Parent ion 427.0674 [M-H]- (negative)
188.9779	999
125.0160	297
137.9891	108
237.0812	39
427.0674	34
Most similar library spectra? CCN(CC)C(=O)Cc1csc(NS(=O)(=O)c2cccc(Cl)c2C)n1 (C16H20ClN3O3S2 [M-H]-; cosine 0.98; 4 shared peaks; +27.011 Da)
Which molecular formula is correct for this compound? C17H21ClN4O3S2
Peak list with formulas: 237.0812 C10H13N4OS-; 188.9779 C7H6ClO2S-; 125.0160 C7H6Cl-
What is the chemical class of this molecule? Benzenoids > Benzene and substituted derivatives > Benzenesulfonamides
Which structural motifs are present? amide, tertiary amine, sulfonamide, benzene ring, piperazine, thiazole, aryl chloride
Enter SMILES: Cc1c(Cl)cccc1S(=O)(=O)Nc1nc(CC(=O)N2CCN(C)CC2)cs1
Which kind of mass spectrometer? Orbitrap ID-X
CE: NCE 45
